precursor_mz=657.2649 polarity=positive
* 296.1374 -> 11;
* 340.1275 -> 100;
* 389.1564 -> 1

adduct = [2M+Na]+
neutral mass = 317.1376
formula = C16H19N3O4
fragments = 340.1275 C16H19N3NaO4+, 296.1374 C15H19N3NaO2+
smiles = CC1CN(C(=O)Cn2nc(-c3ccccc3)oc2=O)C(C)CO1
instrument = Bruker timsTOF Pro 2
collision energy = stepped 20/40/60 eV
ccs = 258.3
